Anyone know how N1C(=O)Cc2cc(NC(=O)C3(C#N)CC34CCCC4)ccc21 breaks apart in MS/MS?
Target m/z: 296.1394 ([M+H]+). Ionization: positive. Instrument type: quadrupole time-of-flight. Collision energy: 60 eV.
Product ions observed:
132.045;1.000 104.051;0.928 147.056;0.827 77.040;0.704 155.060;0.608 200.083;0.604 120.044;0.471 128.050;0.459 119.061;0.428 171.054;0.341 94.066;0.327 130.065;0.309
Ion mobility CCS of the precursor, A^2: 185.5
